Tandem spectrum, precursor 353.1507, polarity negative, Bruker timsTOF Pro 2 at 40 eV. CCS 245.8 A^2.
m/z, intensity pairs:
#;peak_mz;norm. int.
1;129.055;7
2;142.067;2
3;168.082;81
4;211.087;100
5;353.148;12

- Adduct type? [M-H]-
- What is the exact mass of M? 354.1580
- Parent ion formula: C20H21N2O4-
- What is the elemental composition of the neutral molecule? C20H22N2O4
- Putative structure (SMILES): O=C(NCC1(C(=O)O)CCOCC1)c1cc(C2CC2)nc2ccccc12
- Compound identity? 4-{[(2-cyclopropylquinolin-4-yl)formamido]methyl}oxane-4-carboxylic acid
